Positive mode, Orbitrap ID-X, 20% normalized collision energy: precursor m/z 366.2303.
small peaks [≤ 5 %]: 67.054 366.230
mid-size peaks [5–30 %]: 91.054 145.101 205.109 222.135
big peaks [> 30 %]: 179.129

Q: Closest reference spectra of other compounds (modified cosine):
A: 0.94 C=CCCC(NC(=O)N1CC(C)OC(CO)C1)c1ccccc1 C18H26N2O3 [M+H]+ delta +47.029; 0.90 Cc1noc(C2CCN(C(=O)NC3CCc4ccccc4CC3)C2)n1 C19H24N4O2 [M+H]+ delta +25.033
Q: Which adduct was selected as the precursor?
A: [M+H]+
Q: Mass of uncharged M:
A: 365.2216
Q: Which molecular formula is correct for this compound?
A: C21H27N5O
Q: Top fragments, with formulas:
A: 222.135 C10H16N5O+; 179.129 C9H15N4+; 145.101 C11H13+
Q: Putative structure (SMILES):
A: c1ccccc1C(CCC=C)NC(=O)N1CCN(c2nccnc2C)CC1
